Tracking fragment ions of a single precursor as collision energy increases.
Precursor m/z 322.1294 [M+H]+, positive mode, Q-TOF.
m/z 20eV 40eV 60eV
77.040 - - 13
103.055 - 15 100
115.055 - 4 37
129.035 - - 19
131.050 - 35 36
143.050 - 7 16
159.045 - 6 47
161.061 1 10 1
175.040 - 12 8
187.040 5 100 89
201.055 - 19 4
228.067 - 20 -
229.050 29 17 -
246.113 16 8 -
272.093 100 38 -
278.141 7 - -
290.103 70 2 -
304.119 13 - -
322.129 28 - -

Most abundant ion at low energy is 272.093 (C15H14NO4+); at high energy it is 103.055 (C8H7+).
1. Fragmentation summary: 304.119 C16H18NO5+; 290.103 C15H16NO5+; 272.093 C15H14NO4+; 246.113 C14H16NO3+; 229.050 C13H9O4+; 228.067 C13H10NO3+; 201.055 C12H9O3+; 187.040 C11H7O3+
2. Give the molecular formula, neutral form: C16H19NO6
3. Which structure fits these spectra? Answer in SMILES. COCCN1C(=O)CCC(C(=O)O)C1c1cccc2c1OCO2
